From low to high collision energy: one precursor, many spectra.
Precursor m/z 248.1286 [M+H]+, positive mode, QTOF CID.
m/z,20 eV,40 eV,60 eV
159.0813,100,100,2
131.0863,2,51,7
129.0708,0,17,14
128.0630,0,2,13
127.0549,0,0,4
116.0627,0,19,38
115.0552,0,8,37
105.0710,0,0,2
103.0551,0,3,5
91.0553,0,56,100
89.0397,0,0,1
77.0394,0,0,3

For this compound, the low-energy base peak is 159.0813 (C11H11O+) and the high-energy base peak is 91.0553 (C7H7+).
fragments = 159.0813 C11H11O+; 131.0863 C10H11+; 129.0708 C10H9+; 128.0630 C10H8+; 116.0627 C9H8+; 115.0552 C9H7+; 91.0553 C7H7+
formula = C14H17NO3
smiles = CN(CC(=O)O)C(=O)c1ccc2c(c1)CCCC2
